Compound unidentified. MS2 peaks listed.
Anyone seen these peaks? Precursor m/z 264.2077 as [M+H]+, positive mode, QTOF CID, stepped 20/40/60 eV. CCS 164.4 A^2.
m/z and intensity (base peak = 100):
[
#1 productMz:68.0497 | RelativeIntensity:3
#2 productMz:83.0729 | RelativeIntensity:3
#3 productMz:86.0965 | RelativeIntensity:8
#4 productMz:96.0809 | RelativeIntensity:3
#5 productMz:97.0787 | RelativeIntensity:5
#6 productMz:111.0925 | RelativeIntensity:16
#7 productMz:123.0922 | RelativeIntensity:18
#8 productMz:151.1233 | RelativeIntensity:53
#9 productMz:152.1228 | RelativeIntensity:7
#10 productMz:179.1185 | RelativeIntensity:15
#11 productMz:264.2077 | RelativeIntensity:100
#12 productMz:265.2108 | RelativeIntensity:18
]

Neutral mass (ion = [M+H]+): 264.2077 - 1.0073 = 263.2004 Da.
Of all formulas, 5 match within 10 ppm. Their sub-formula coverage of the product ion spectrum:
C12H26FN3O2 -1.8 ppm, 7%
C15H25N3O +2.5 ppm, 69%
C13H30NO2P -3.8 ppm, 7%
C14H30ClNO -4.4 ppm, 5%
C8H22FN9 +8.4 ppm, 47%
We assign C15H25N3O, which fits the MS/MS peaks best (+2.5 ppm; RDBE = 5).
Formulas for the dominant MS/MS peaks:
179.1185 C10H15N2O+, loss of piperidine (C5H11N)
151.1233 C9H15N2+, loss of C6H11NO
123.0922 C7H11N2+, loss of C8H15NO
111.0925 C6H11N2+, loss of C9H15NO
96.0809 C6H10N+, loss of C9H16N2O
86.0965 C5H12N+, loss of C10H14N2O
68.0497 C4H6N+, loss of C11H20N2O
Which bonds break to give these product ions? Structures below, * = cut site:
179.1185 *C(=O)C1CCN(CCCC#N)CC1
151.1233 *C1CCN(CCCC#N)CC1
96.0809 *CN1CCC(*)CC1
86.0965 *N1CCCCC1
The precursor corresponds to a C15H25N3O species with structure N#CCCCN1CCC(C(=O)N2CCCCC2)CC1.
